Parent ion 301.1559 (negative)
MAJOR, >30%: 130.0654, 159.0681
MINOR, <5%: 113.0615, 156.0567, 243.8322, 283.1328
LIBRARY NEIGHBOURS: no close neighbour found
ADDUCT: [M-H]-
CANDIDATE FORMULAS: C17H22N2O3 (+0.4 ppm), C15H19FN6 (-7.8 ppm), C17H22F4 (-8.6 ppm); 22 CHNOPSFCl formulas within 10 ppm
FORMULA: C17H22N2O3
FRAGMENTS: 159.0681 C10H9NO-; 130.0654 C9H8N-
GROUPS: amide, alcohol, benzene ring, pyridine
SMILES: Cc1c(C(=O)NCC(C)(O)C(C)C)c2ccccc2[nH]c1=O
INSTRUMENT: Bruker timsTOF Pro 2
COLLISION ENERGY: 60 eV
CCS: 194.0
